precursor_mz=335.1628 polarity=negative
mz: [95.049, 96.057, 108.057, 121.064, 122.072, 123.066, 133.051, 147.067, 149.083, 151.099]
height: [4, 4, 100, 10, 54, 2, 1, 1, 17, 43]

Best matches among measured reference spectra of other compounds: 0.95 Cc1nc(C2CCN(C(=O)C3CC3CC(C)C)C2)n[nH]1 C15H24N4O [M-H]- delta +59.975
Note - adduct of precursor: [M-H]-
Molecule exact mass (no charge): 336.1699
Assigned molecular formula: C18H20N6O
Which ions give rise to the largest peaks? 151.099 C7H11N4-, 149.083 C7H9N4-, 122.072 C6H8N3-, 108.057 C5H6N3-, 96.057 C4H6N3-
Which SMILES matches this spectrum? Cc1nc(C2CCN(C(=O)c3cnn(Cc4ccccc4)c3)C2)n[nH]1
Which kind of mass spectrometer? Bruker timsTOF Pro 2
Energy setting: 60 eV
CCS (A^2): 182.3
